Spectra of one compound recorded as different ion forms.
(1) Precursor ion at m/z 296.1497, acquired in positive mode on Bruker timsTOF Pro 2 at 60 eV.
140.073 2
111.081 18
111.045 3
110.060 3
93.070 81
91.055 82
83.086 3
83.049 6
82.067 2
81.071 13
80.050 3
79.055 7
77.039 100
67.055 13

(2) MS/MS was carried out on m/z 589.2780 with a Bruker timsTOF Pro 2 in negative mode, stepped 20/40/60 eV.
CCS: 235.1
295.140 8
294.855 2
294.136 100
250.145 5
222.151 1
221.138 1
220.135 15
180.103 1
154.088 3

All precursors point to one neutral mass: 295.1424 from 296.1497 as [M+H]+; 295.1426 from 589.2780 as [2M-H]-.
Q: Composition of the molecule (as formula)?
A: C15H21NO5
Q: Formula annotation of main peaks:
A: from the [M+H]+ precursor, 111.081 C7H11O+, 93.070 C7H9+, 91.055 C7H7+, 77.039 C6H5+, 67.055 C5H7+
Q: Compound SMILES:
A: O=C(C1OCC2CCCC21)N1CC2COCC2(C(=O)O)C1
